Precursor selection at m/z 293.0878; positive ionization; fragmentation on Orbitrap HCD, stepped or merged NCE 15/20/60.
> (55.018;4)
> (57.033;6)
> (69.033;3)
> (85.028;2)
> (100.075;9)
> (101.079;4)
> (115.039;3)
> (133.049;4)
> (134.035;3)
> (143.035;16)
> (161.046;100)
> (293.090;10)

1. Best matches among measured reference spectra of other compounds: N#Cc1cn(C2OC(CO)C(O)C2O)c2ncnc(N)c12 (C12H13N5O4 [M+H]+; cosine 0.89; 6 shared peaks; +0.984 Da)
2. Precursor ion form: [M+H]+
3. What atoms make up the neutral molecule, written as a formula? C12H12N4O5
4. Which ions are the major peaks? 161.046 C7H5N4O+, 143.035 C7H3N4+, 57.033 C3H5O+
5. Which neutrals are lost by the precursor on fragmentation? C5H8O4 (an anhydropentose) to 161.046
6. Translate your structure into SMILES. N#Cc1cn(C2OC(CO)C(O)C2O)c2nc[nH]c(=O)c12
7. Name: Jaspamycin
